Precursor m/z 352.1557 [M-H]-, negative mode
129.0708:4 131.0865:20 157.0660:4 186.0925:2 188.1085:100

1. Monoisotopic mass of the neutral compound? 353.1627
2. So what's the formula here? C21H23NO4
3. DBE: 11
4. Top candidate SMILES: c1cc(OCC(=O)O)ccc1CN(C)C(=O)C1CC1c1ccccc1C
5. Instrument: Bruker timsTOF Pro 2
6. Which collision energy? 40 eV
7. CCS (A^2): 185.9
